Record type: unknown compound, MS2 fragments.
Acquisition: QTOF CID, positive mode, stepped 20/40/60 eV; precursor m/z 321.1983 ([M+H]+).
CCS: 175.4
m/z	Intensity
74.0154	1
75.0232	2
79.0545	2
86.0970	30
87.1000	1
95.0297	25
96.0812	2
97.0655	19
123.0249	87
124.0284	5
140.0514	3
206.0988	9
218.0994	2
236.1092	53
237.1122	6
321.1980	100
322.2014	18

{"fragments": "236.1092 C13H15FNO2+, 123.0249 C7H4FO+, 97.0655 C6H9O+, 95.0297 C6H4F+, 86.0970 C5H12N+", "neutral_losses": "C5H11N (piperidine) to 236.1092", "formula": "C18H25FN2O2", "smiles": "N1(C2(CNC(=O)c3ccc(F)cc3)CCOCC2)CCCCC1"}
